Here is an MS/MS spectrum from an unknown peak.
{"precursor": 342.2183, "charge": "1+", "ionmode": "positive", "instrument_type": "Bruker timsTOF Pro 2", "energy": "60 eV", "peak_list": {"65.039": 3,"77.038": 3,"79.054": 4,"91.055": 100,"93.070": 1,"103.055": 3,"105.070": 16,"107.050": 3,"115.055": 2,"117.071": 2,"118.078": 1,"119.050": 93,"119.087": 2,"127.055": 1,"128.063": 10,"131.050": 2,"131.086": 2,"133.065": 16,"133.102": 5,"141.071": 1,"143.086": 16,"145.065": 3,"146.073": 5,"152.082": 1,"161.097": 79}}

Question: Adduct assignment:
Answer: [M+H]+
Question: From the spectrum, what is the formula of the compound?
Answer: C20H27N3O2
Question: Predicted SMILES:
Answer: C1COC(c2nccn2CC)C1NCc1ccc2c(c1)CC(C)(C)O2
